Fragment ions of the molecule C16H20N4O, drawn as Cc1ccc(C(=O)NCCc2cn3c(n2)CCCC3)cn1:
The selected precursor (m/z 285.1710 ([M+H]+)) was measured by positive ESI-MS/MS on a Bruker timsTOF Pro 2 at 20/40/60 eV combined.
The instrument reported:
- 65.0388		2
- 80.0494		2 C5H6N+
- 92.0498		24 C6H6N+
- 107.0607		18 C6H7N2+
- 108.0681		14 C6H8N2+
- 120.0447		15 C7H6NO+
- 136.0995		3 C8H12N2+
- 149.1078		100 C9H13N2+
- 285.1719		95 C16H21N4O+
